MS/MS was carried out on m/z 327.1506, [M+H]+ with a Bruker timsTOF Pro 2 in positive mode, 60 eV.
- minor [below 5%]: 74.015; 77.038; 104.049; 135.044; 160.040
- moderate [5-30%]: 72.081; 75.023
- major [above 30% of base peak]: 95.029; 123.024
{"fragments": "123.024 C7H4FO+, 95.029 C6H4F+, 75.023 C6H3+, 74.015 C6H2+, 72.081 C4H10N+", "formula": "C19H19FN2O2", "rdbe": "11", "groups": "amide; benzene ring; pyrrolidine; aryl fluoride", "smiles": "c1ccc(C(=O)Nc2cccc(C)c2C(=O)N2CCCC2)cc1F"}
